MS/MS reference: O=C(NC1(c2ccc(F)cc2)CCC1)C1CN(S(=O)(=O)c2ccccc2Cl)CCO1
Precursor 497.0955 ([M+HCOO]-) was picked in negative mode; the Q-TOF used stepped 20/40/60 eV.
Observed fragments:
<peaks>
98.931		3
111.000		3
160.056		3
174.963		30
178.068		4
206.062		6
234.094		9
423.058		11
451.090		100
</peaks>
Ion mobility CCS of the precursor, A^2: 206.4
